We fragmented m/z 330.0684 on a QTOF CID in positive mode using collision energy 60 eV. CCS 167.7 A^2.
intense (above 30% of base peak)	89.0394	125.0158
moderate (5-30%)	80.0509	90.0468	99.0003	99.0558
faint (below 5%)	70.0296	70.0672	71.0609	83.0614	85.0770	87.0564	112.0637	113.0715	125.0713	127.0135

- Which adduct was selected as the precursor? [M+H]+
- Formulas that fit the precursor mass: C10H19NO7S2 (+2.5 ppm), C13H16ClN3O3S (+3.1 ppm), C19H8FN3O2 (+3.2 ppm); 86 CHNOPSFCl formulas within 10 ppm
- Give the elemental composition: C13H16ClN3O3S
- Assign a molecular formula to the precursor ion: C13H17ClN3O3S+
- Assigned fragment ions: 125.0158 C7H6Cl+, 99.0558 C4H7N2O+, 90.0468 C7H6+, 89.0394 C7H5+, 80.0509 C5H6N+
- Fingerprint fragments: 125.0158 = chlorobenzyl
- Molecular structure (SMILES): Cc1cccc(Cl)c1S(=O)(=O)N1CC(N2CCNC2=O)C1
